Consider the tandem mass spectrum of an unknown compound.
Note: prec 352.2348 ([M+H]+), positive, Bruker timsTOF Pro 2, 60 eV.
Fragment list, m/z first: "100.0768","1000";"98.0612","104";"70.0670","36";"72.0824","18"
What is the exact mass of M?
351.2270
Give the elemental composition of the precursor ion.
C17H30N5O3+
m/z 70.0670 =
C4H8N+
Which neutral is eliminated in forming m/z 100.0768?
C12H20N4O2
What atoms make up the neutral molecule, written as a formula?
C17H29N5O3
What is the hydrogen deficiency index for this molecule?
6
Tentative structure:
CC(C)(C)c1nc(CN2CCN(C(=O)CN3CCOCC3)CC2)no1
